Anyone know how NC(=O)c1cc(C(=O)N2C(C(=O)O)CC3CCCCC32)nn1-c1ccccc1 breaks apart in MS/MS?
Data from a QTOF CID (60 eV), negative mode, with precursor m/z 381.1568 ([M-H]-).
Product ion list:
INTENSE (over 30%) at m/z 219.113; 143.061; 141.044; 116.050; 92.050.
MODERATE (5 to 30%) at m/z 219.119; 124.027; 109.039.
Collision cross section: 192.7
